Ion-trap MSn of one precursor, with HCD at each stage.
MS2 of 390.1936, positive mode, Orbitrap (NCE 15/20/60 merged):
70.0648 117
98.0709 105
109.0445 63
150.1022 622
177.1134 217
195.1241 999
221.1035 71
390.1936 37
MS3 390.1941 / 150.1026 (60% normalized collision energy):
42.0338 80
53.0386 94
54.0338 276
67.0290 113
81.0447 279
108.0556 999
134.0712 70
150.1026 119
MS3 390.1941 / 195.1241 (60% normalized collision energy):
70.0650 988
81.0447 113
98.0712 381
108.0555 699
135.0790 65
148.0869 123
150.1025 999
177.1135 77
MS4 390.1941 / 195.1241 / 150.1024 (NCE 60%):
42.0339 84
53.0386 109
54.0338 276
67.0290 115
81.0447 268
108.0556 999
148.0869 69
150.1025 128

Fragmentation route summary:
C19H25FN5O3+, minus C11H13FN2O3 gives C8H12N3+
C19H25FN5O3+, minus C10H10FNO2 gives C9H15N4O+, minus CH3NO gives C8H12N3+
Question: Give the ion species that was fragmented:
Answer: [M+H]+
Question: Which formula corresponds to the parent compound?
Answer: C19H24FN5O3
Question: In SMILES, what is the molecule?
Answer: c1cc(F)ccc1CC(CO)NC(=O)NC1CCCN(c2ccn(C)n2)C1=O
